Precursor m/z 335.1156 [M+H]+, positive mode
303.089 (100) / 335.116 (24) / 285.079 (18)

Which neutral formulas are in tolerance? C17H19ClN2O3 (-0.3 ppm), C11H20F2O9 (+2.3 ppm), C18H14F4N2 (-3.0 ppm), C9H16FN8O3P (+4.9 ppm); 36 CHNOPSFCl formulas within 5 ppm. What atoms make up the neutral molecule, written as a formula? C17H19ClN2O3. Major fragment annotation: 303.089 C16H16ClN2O2+; 285.079 C16H14ClN2O+. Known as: METHYL 8-CHLORO-4-(CYCLOHEXYLAMINO)-2-OXO-1,2-DIHYDROQUINOLINE-3-CARBOXYLATE. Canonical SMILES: COC(=O)c1c(NC2CCCCC2)c2cccc(Cl)c2[nH]c1=O. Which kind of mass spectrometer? Orbitrap ID-X. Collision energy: 20% (normalized).
